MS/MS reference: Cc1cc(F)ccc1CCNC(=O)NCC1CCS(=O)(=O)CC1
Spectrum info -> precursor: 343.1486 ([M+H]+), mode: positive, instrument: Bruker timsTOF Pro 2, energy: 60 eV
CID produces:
+++ [30-100%]	79.0539 [C6H7+] / 81.0694 [C6H9+] / 115.0543 [C9H7+] / 137.0767 [C9H10F+]
++ [5-30%]	91.0541 [C7H7+] / 117.0699 [C9H9+] / 135.0599 [C9H8F+] / 147.0475 [C6H11O2S+]
CCS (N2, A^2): 174.1
